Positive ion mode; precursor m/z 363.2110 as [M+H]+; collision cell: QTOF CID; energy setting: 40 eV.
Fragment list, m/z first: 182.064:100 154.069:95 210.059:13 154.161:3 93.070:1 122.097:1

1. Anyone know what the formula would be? C20H30N2O2S
2. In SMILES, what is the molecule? C(C(=O)N(C1CCC(C)CC1)C1CC1)n1c2c(sc1=O)CCCCC2
